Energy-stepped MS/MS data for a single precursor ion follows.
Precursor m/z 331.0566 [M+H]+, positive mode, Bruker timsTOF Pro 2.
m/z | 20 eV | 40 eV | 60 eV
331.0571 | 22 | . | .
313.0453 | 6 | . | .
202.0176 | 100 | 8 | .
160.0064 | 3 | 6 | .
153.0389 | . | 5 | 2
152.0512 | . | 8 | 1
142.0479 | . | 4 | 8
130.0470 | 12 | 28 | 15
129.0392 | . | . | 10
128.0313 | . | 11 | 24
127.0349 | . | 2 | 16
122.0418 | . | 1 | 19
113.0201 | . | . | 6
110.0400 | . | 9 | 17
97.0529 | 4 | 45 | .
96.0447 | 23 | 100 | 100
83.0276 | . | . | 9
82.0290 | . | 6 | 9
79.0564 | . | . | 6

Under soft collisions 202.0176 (C7H8NO4S+) leads; under hard collisions 96.0447 (C5H6NO+) leads.
Q: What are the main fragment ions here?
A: 202.0176 C7H8NO4S+; 130.0470 C6H6F2N+; 128.0313 C6H4F2N+; 110.0400 C6H5FN+; 97.0529 C5H7NO+; 96.0447 C5H6NO+
Q: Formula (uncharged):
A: C13H12F2N2O4S
Q: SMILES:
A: Fc1cc(F)ccc1NC(=O)CS(=O)(=O)Cc1cc(C)no1
